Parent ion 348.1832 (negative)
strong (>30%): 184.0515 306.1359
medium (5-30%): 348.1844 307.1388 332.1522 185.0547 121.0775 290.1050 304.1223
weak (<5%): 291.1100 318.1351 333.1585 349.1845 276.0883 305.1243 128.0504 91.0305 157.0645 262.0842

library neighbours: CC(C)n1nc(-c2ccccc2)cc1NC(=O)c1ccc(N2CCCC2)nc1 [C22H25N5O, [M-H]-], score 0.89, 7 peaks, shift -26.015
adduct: [M-H]-
candidate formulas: C20H23N5O (+0.6 ppm), C20H31NS2 (+2.0 ppm), C18H28N3O2P (-4.1 ppm); 31 CHNOPSFCl formulas within 10 ppm
formula: C20H23N5O
smiles: N(C(=O)c1ccc(N(C)C)nc1)c1cc(-c2ccccc2)nn1C(C)C
instrument: Bruker timsTOF Pro 2
collision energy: 40 eV
ccs: 198.8
